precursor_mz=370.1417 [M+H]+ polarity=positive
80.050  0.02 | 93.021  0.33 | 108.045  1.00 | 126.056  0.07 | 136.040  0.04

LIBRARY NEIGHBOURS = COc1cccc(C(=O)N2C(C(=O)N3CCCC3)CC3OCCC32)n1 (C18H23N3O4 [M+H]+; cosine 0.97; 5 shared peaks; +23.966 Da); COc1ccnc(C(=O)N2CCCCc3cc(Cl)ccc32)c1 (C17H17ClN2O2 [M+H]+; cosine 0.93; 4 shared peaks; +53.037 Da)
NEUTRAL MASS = 369.1358
FORMULA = C16H23N3O5S
PRECURSOR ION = C16H24N3O5S+
FRAGMENTS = 136.040 C7H6NO2+; 108.045 C6H6NO+; 93.021 C5H3NO+
RDBE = 7
GROUPS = amide; methoxy; sulfonamide; pyridine; piperidine; morpholine
SMILES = COc1cccc(C(=O)N2CCCC(S(=O)(=O)N3CCOCC3)C2)n1
NAME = 4-{[1-(6-methoxypyridine-2-carbonyl)piperidin-3-yl]sulfonyl}morpholine
INSTRUMENT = Bruker timsTOF Pro 2
COLLISION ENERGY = 60 eV
CCS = 177.7
